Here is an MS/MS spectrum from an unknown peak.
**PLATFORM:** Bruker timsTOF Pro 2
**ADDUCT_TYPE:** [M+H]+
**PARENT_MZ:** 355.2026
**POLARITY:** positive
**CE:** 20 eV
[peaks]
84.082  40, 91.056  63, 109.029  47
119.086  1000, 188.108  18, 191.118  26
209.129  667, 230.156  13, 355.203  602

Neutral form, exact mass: 354.1943. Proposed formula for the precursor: C21H27N2O3+. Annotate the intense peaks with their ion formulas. 209.129 C11H17N2O2+, 119.086 C9H11+, 109.029 C6H5O2+, 84.082 C5H10N+. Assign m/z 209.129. C11H17N2O2+. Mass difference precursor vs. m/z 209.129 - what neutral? C10H10O. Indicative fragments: 84.082 = tetrahydropyridinium (piperidine type). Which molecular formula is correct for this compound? C21H26N2O3. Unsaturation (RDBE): 10. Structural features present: amide; benzene ring; piperidine; furan. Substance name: 2-methyl-N-[1-(2-methyl-2-phenylpropanoyl)piperidin-4-yl]furan-3-carboxamide. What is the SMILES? Cc1occc1C(=O)NC1CCN(C(=O)C(C)(C)c2ccccc2)CC1.
